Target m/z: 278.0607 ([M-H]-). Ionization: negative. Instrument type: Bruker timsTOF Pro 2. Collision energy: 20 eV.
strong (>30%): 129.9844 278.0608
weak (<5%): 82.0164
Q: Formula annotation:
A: C12H13N3O3S
Q: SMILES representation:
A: CC1CN(S(=O)(=O)c2cn[nH]c2)c2ccccc2O1
